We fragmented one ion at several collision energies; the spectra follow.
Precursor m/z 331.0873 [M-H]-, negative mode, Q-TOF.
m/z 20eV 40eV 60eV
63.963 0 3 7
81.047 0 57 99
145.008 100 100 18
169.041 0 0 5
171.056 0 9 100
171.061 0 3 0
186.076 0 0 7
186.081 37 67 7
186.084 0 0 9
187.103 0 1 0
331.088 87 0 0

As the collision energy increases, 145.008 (C4H5N2O2S-) gives way to 171.056 (C10H7N2O-) as the dominant ion.
Annotate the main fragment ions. 186.081 C11H10N2O-, 171.056 C10H7N2O-, 145.008 C4H5N2O2S-, 81.047 C4H5N2-. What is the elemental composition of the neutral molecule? C15H16N4O3S. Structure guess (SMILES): CCc1cc(=O)c2cc(NS(=O)(=O)c3cn(C)cn3)ccc2[nH]1. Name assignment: N-(2-ethyl-4-oxo-1,4-dihydroquinolin-6-yl)-1-methyl-1H-imidazole-4-sulfonamide.
